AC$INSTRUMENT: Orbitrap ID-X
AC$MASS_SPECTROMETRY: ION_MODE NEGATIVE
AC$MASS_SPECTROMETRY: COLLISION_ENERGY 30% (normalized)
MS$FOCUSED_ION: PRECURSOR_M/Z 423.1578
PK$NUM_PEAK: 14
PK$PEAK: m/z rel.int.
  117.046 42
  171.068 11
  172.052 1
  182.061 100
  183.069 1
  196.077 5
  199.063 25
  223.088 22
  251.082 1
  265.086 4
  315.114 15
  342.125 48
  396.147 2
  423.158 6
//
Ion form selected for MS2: [M-H]-
Exact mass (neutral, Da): 424.1648
Which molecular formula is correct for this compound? C24H20N6O2
What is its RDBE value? 18
Proposed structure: Cc1ccc(-c2cc(C(=O)NCc3nncn3-c3ccccc3)c3c(C)noc3n2)cc1
